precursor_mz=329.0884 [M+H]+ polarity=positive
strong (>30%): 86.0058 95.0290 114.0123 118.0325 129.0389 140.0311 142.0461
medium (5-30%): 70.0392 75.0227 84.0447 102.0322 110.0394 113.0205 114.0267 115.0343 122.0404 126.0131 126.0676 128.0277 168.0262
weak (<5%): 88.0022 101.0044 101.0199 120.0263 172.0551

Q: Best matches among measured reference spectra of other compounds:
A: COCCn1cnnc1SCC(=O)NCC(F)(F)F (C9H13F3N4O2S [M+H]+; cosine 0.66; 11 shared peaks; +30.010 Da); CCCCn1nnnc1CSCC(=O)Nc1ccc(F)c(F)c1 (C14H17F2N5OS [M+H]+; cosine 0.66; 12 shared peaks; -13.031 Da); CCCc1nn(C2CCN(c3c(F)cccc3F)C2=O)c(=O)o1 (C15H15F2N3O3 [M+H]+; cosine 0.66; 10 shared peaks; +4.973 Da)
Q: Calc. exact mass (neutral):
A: 328.0806
Q: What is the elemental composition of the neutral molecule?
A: C13H14F2N4O2S
Q: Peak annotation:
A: 142.0461 C7H6F2N+; 140.0311 C7H4F2N+; 95.0290 C6H4F+
Q: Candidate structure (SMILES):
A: COCCn1cnnc1SCC(=O)Nc1cc(F)ccc1F
Q: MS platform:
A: Bruker timsTOF Pro 2
Q: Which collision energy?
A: 60 eV
Q: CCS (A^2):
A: 174.0
